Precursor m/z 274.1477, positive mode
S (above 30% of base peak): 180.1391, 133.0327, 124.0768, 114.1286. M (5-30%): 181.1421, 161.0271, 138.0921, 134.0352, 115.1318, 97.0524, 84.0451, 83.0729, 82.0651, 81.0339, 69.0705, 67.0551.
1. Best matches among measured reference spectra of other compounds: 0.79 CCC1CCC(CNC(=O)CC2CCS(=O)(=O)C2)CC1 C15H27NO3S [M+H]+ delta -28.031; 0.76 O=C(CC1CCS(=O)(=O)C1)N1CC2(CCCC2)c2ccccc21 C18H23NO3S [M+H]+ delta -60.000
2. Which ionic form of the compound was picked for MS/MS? [M+H]+
3. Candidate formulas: C11H17F2N5O (+1.1 ppm), C13H23NO3S (+2.0 ppm), C8H18F3N5O2 (-3.1 ppm); 9 CHNOPSFCl formulas within 10 ppm
4. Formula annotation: C13H23NO3S
5. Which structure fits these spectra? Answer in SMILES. CC(C)CN(C(=O)CC1CCS(=O)(=O)C1)C1CC1
6. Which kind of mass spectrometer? Bruker timsTOF Pro 2
7. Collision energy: 40 eV
8. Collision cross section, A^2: 160.7
